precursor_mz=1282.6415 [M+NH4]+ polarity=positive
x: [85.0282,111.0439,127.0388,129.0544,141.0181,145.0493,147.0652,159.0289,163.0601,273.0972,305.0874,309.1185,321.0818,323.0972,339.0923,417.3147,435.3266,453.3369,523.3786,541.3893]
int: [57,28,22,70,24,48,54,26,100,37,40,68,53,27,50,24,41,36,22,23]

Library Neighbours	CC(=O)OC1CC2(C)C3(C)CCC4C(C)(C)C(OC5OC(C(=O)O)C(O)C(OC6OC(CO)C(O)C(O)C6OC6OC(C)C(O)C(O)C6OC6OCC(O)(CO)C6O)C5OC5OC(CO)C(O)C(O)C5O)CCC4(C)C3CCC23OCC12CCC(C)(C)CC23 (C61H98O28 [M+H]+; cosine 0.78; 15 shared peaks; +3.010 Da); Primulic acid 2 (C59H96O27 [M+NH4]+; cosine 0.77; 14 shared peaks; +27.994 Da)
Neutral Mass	1264.6088
Formula	C60H96O28
Smiles	CC(=O)OC1C(OC(=O)C(C)C)C2(CO)C(CC1(C)C)C1=CCC3C4(C)CCC(OC5OC(C)C(OC6OC(C(=O)O)C(O)C(OC7OC(CO)C(O)C(O)C7OC7OC(CO)C(O)C(O)C7O)C6O)C(O)C5O)C(C)(C)C4CCC3(C)C1(C)C(O)C2O
Instrument	Orbitrap ID-X
Collision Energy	NCE 20%
